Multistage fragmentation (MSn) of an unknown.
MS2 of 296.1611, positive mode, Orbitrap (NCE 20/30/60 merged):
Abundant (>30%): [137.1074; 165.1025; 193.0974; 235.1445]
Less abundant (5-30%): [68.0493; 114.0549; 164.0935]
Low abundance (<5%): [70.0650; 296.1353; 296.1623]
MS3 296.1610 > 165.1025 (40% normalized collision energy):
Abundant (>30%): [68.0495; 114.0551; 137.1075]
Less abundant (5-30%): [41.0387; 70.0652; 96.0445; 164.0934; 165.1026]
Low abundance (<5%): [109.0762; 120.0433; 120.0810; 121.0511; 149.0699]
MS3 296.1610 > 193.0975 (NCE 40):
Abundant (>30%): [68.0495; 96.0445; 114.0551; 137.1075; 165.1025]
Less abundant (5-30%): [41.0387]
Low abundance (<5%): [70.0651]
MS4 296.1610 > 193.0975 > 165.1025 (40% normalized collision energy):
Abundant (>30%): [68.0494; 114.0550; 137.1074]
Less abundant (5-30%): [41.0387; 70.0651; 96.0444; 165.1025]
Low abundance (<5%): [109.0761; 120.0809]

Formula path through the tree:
C14H22N3O4+ -(C5H9NO3)-> C9H13N2O+
C14H22N3O4+ -(C4H9NO2)-> C10H13N2O2+ -(CO)-> C9H13N2O+
Question: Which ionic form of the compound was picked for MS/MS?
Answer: [M+H]+
Question: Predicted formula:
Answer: C14H21N3O4
Question: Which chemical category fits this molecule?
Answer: Carboxylic acids and derivatives / Amino acids, peptides, and analogues
Question: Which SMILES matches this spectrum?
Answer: CC(CC12CCCN1C(=O)C1CCCN1C2=O)OC(N)=O
Question: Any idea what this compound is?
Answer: 1-(5,10-dioxo-2,3,5a,6,7,8-hexahydro-1H-dipyrrolo[1,2-d:1',2'-f]pyrazin-10a-yl)propan-2-yl carbamate
